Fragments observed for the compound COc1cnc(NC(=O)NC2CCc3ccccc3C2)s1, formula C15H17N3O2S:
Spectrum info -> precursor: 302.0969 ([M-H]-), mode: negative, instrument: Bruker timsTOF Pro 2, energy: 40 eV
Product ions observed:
<80.0010, 0.054>
<84.9861, 0.085>
<112.9795, 0.031>
<113.9891, 1.000>
<129.0124, 0.082>
